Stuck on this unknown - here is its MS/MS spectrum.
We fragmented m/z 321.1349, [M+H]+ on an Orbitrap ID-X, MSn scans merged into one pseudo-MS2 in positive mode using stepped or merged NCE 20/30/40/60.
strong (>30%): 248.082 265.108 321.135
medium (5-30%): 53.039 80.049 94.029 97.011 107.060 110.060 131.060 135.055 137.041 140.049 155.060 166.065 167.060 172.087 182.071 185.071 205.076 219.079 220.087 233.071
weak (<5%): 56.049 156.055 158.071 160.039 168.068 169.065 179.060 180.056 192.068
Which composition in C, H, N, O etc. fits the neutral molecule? C18H16N4O2. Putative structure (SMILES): CCC(=O)N1N=C(c2ccco2)CC1c1ccc2nccnc2c1.
